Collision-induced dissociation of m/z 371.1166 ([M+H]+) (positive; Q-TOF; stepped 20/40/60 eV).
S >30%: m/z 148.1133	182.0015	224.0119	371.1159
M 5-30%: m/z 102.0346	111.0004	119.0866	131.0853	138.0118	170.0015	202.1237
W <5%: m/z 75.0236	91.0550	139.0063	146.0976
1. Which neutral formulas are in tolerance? C20H19ClN2O3 (+2.4 ppm), C20H19ClF4 (-4.9 ppm), C14H20ClN6O2P (+5.2 ppm), C15H25ClF2N2S2 (-6.1 ppm), C17H19FO8 (+7.9 ppm); 127 CHNOPSFCl formulas within 10 ppm
2. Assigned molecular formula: C20H19ClN2O3
3. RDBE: 12
4. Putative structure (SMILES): C1c2cccc(C)c2CCN1C(=O)CCn1c(=O)oc2cc(Cl)ccc21
